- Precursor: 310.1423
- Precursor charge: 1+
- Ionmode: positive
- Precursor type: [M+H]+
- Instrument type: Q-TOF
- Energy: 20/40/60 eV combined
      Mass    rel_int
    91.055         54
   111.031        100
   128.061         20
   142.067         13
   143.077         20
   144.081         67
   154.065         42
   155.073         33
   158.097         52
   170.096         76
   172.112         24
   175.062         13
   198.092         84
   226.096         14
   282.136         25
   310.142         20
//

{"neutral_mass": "309.1338", "formula": "C15H15N7O", "fragments": "226.096 C13H12N3O+, 111.031 C3H3N4O+, 91.055 C7H7+", "smiles": "n1(-c2ccc(C)cc2)nnc(C(=O)Nc2nnc[nH]2)c1C1CC1"}
